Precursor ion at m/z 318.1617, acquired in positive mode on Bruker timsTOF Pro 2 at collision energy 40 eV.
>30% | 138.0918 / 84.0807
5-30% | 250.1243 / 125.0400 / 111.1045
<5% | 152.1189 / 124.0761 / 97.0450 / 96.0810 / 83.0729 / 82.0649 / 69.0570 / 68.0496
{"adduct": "[M+H]+", "formula": "C17H20FN3O2", "fragments": "250.1243 C14H17FNO2+; 138.0918 C8H12NO+; 125.0400 C7H6FO+; 111.1045 C7H13N+; 84.0807 C5H10N+", "smiles": "O=C(CCOc1ccc(F)cc1)N1CCCC1Cn1cccn1"}
